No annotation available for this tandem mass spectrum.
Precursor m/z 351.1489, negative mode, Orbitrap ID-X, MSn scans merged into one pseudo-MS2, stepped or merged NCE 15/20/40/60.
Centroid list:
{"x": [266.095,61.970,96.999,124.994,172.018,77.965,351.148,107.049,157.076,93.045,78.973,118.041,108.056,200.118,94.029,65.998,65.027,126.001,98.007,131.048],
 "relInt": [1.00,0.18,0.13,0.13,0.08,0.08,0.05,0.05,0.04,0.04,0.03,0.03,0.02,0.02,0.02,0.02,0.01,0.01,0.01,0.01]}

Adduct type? [M-H]-
What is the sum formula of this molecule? C16H24N4O3S
Tentative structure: CC(C)NC(=O)NS(=O)(=O)c1cnccc1NC1CC2CCC1C2
